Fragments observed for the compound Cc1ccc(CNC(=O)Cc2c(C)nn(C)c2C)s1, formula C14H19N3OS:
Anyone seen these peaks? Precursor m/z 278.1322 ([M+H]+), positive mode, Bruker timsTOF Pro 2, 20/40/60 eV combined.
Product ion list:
Big peaks [30-100%]: [111.027 [C6H7S+] 123.092 [C7H11N2+] 278.133 [C14H20N3OS+]]
Mid-size peaks [5-30%]: [77.039 78.046 82.065]
Small peaks [0-5%]: [168.114 [C8H14N3O+]]
Collision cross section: 170.7
